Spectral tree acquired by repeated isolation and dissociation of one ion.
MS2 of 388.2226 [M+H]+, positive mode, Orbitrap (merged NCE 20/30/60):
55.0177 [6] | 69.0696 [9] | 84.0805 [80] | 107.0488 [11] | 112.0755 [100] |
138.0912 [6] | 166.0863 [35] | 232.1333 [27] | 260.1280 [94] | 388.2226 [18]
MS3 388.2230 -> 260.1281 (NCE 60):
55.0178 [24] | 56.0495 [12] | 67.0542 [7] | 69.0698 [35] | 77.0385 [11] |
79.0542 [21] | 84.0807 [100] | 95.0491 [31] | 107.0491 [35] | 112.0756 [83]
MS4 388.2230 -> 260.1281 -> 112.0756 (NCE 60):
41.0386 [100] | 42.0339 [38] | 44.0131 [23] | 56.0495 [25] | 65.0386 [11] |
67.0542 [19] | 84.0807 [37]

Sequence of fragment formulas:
C21H30N3O4+ -(C6H12N2O)-> C15H18NO3+ -(C9H8O2)-> C6H10NO+
Question: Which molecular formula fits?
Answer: C21H29N3O4
Question: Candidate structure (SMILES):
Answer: C(CC(=O)N1CCCC(C(=O)N2CCNC(=O)C2(C)C)C1)Oc1ccccc1
